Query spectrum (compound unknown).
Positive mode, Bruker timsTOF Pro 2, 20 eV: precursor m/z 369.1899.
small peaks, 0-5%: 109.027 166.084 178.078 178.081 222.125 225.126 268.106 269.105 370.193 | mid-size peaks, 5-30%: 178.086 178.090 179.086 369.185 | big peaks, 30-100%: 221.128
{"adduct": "[M+Na]+", "formula": "C18H26N4O3", "groups": "amide; tertiary amine; furan", "smiles": "Cc1ccoc1C(=O)N1CCCN(Cc2noc(C(C)(C)C)n2)CC1"}
